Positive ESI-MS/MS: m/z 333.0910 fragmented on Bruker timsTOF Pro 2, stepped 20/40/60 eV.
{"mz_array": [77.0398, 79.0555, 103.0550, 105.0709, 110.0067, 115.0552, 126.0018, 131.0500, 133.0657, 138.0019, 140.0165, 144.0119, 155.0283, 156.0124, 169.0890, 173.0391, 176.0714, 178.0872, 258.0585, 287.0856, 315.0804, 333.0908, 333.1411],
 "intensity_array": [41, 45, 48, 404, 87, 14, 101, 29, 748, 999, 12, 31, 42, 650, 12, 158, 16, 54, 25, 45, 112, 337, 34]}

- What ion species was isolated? [M+H]+
- Give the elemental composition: C16H16N2O4S
- Moieties: carboxylic acid; amide; benzene ring; thiazole
- Translate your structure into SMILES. O=C(O)c1csc(CCNC(=O)C2CCOc3ccccc32)n1
